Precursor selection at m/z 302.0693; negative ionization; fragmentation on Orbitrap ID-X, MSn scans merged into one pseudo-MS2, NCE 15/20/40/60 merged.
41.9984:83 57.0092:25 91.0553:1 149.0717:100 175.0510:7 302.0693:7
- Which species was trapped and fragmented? [M-H]-
- Candidate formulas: C11H12F3N5S (+0.1 ppm), C15H14ClN3O2 (-2.9 ppm), C16H9N5O2 (+3.1 ppm), C8H10F5N5O2 (+3.7 ppm), C10H11F2N5O4 (-4.4 ppm); 25 CHNOPSFCl formulas within 5 ppm
- Proposed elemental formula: C15H14ClN3O2
- Fragment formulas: 175.0510 C9H7N2O2-, 149.0717 C8H9N2O-, 57.0092 CHN2O-, 41.9984 CNO-
- What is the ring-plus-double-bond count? 10
- Any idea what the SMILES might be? Cc1ccccc1C(=O)NNC(=O)Nc1ccc(Cl)cc1
